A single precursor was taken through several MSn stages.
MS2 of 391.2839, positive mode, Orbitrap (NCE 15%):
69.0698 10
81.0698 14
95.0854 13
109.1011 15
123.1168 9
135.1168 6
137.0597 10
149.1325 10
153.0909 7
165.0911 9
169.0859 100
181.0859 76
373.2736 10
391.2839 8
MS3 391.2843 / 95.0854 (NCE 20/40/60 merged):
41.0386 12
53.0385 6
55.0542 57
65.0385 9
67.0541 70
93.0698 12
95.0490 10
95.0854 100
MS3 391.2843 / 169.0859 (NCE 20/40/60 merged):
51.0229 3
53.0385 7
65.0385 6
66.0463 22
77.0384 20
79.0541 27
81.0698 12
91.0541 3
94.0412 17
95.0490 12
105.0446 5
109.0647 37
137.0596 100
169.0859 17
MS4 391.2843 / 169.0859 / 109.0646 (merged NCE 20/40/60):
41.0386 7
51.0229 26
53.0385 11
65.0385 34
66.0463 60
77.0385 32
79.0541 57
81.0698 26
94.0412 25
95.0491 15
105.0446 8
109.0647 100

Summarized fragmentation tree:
C24H39O4+, minus C17H28O4 gives C7H11+
C24H39O4+, minus C15H26O gives C9H13O3+, minus C2H4O2 gives C7H9O+
Name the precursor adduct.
[M+H]+
Provide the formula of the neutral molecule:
C24H38O4
Can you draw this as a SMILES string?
OC1C(OC)=C(OC)C(=O)C(C)C1CC=C(C)CCC=C(C)CCC=C(C)C
What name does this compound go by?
antroquinonol
